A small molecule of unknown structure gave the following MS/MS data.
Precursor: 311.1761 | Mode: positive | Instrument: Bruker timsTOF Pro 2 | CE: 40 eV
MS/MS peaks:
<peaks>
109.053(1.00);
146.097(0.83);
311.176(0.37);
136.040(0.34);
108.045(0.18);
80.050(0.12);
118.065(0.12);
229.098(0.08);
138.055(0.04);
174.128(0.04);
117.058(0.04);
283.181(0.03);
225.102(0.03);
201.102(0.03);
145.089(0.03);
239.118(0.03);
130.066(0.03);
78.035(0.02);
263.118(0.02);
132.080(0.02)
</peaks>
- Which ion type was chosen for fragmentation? [M+H]+
- Which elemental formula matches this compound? C19H22N2O2
- Annotation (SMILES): CCC1(CC)CN(C(=O)c2ccn(C)c(=O)c2)c2ccccc21
